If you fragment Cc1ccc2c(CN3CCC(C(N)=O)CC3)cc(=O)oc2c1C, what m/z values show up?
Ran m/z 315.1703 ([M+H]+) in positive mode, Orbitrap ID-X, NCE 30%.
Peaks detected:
# SMALL PEAKS (0-5%)
159.080 280.133
# MID-SIZE PEAKS (5-30%)
270.148 315.170
# BIG PEAKS (30-100%)
298.143
